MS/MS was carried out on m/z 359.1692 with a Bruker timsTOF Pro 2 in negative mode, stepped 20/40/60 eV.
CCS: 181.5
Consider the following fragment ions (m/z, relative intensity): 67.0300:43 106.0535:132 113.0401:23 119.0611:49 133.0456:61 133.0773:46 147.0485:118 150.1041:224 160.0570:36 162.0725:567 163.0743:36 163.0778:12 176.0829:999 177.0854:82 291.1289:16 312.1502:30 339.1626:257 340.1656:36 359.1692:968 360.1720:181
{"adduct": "[M-H]-", "formula": "C19H22F2N4O", "fragments": "339.1626 C19H20FN4O-; 176.0829 C9H10N3O-; 162.0725 C10H9FN-; 150.1041 C8H12N3-; 106.0535 C6H6N2-", "neutral_losses": "FH (hydrogen fluoride) to 339.1626", "smiles": "O=C(NCC1(c2ccc(F)cc2F)CC1)N1CCCCC1c1cn[nH]c1", "name": "N-{[1-(2,4-difluorophenyl)cyclopropyl]methyl}-2-(1H-pyrazol-4-yl)piperidine-1-carboxamide"}
